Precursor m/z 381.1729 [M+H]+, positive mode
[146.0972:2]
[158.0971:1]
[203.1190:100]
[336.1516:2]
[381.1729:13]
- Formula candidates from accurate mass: C12H24N6O8 (+0.2 ppm), C10H26F2N6O5S (+0.7 ppm), C21H21FN4O2 (+2.0 ppm), C13H26ClFN8S (-4.6 ppm), C12H28F3N4O2PS (+8.8 ppm); 94 CHNOPSFCl formulas within 10 ppm
- What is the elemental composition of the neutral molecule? C21H21FN4O2
- Best-matching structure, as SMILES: NC(=O)C1(c2ccccc2)CCN(Cc2nc(Cc3ccc(F)cc3)no2)C1
- Instrument: Bruker timsTOF Pro 2
- Collision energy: 20 eV
- CCS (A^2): 185.1
